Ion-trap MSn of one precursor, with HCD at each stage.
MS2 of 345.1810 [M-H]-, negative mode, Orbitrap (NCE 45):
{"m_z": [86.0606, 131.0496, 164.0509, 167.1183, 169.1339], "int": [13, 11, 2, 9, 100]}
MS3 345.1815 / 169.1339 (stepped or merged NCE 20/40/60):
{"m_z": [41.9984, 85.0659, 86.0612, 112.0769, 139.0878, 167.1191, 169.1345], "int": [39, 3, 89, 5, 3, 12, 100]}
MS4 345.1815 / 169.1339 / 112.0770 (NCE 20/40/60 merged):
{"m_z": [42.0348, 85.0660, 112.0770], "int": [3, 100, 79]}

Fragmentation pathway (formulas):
C19H25N2O4-, minus C10H8O3 gives C9H17N2O-, minus C3H7N gives C6H10NO-
1. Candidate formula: C19H26N2O4
2. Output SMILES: OC(=O)c1ccccc1CCC(=O)N1CCCC(NC(=O)C(C)C)C1
